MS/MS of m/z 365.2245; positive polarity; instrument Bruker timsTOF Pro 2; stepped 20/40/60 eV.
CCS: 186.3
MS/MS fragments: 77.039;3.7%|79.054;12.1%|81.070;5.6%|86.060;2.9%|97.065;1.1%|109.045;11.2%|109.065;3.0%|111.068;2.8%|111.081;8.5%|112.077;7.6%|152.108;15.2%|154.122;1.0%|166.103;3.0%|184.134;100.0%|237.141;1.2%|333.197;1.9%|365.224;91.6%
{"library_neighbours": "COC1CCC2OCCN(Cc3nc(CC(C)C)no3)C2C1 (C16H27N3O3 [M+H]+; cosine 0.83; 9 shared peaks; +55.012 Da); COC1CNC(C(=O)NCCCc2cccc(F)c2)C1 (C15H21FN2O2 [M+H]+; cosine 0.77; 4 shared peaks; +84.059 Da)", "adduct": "[M+H]+", "formula": "C20H29FN2O3", "fragments": "184.134 C10H18NO2+; 109.045 C7H6F+; 79.054 C6H7+", "diagnostic_ions": "109.045 = fluorobenzyl; 77.039 = phenyl", "smiles": "CCN(Cc1cccc(F)c1)C(=O)CN1CCOC2CCC(OC)CC21"}
